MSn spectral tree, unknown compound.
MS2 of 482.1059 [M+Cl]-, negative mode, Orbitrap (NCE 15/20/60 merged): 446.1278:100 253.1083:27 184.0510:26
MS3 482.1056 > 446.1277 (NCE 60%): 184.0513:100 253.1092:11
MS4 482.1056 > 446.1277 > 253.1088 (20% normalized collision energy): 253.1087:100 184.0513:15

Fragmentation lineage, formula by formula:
C23H21ClN5O3S- -(ClH)-> C23H20N5O3S- -(C9H7NO2S)-> C14H13N4O-
{"formula": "C23H21N5O3S", "smiles": "c1c(CNC(=S)N2CCN(c3ncnc4c3oc3ccccc34)CC2)ccc2c1OCO2", "name": "Amuvatinib"}
